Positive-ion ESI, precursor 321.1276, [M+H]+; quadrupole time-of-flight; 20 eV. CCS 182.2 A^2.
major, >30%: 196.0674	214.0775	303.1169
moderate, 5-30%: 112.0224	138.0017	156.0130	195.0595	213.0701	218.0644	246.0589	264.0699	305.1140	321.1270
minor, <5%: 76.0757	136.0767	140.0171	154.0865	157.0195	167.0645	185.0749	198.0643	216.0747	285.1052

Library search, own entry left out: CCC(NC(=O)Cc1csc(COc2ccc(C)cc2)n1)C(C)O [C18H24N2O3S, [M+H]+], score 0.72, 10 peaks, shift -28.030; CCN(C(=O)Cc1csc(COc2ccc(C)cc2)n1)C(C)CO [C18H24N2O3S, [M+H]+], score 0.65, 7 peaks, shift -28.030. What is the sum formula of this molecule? C16H20N2O3S. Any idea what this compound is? N-(2-hydroxypropyl)-2-{2-[(4-methylphenoxy)methyl]-1,3-thiazol-4-yl}acetamide. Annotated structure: Cc1ccc(OCc2nc(CC(=O)NCC(C)O)cs2)cc1.
